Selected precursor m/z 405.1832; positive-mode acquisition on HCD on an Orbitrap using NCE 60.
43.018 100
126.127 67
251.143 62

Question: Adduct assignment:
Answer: [M+H]+
Question: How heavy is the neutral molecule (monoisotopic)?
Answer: 404.1754
Question: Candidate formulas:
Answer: C15H31Cl2FN4O3 (+0.5 ppm), C23H29ClO4 (+1.2 ppm), C20H30ClFO5 (-1.6 ppm), C21H34ClFS2 (-3.8 ppm); 64 CHNOPSFCl formulas within 5 ppm
Question: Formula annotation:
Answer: C23H29ClO4
Question: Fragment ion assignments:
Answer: 251.143 C18H19O+, 43.018 C2H3O+
Question: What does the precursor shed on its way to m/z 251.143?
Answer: C5H11ClO3
Question: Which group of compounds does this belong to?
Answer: Steroids and steroid derivatives / Pregnane steroids
Question: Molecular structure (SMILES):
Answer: C1CC(=O)C=C2C(Cl)=CC3C(CCC4(C)C3CCC4(OC(C)=O)C(C)=O)C12C
Question: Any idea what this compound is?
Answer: chlormadinone acetate
